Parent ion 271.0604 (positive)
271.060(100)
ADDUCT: [M+H]+
FORMULA: C15H10O5
INSTRUMENT: Orbitrap ID-X
COLLISION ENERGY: NCE 20
